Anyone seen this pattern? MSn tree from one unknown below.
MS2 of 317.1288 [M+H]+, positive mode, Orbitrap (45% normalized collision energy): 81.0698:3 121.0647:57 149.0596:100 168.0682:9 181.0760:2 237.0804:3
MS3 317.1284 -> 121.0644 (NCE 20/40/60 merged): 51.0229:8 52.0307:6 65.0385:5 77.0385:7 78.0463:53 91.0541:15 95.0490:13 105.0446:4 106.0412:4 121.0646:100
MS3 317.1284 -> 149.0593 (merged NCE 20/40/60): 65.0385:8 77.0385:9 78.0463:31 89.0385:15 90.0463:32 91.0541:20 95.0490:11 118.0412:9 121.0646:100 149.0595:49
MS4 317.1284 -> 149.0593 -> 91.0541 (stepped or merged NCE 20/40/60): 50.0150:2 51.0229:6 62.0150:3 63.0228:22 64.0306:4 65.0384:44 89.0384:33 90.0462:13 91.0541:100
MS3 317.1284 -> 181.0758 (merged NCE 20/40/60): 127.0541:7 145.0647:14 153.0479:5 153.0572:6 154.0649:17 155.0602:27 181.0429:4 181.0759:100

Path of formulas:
C20H17N2O2+ -(C12H8N2O)-> C8H9O+
C20H17N2O2+ -(C11H8N2)-> C9H9O2+ -(C2H2O2)-> C7H7+
C20H17N2O2+ -(C8H8O2)-> C12H9N2+
Give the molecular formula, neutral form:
C20H16N2O2
Structure, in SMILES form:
n1cn(Cc2ccc(OC(C)=O)cc2)c2cc3ccccc3cc12
